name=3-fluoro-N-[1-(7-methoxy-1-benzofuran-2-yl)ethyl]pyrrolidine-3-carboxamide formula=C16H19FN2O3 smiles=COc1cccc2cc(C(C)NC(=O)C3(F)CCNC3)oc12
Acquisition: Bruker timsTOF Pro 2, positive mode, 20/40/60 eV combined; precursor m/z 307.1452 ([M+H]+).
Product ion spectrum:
1) 91.054 = 112 "C7H7+"
2) 104.060 = 42
3) 115.055 = 85 "C9H7+"
4) 131.050 = 51 "C9H7O+"
5) 132.057 = 102 "C9H8O+"
6) 144.057 = 40 "C10H8O+"
7) 160.053 = 113
8) 175.076 = 999
